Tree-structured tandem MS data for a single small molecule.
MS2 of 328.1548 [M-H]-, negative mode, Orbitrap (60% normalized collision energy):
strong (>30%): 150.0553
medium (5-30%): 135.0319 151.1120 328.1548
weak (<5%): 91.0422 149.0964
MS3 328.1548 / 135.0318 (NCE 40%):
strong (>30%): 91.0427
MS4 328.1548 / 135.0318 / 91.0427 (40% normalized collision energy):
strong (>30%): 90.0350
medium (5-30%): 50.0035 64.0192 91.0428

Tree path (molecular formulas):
C19H22NO4-, minus C12H17O2 gives C7H5NO2-, minus CO2 gives C6H5N-
1. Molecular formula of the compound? C19H23NO4
2. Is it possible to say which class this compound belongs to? Benzene and substituted derivatives
3. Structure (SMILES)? COC(=O)c1ccc(NC(=O)C23CCC(C)(C(=O)C2)C3(C)C)cc1
4. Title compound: methyl 4-{[(4,7,7-trimethyl-3-oxobicyclo[2.2.1]hept-1-yl)carbonyl]amino}benzoate
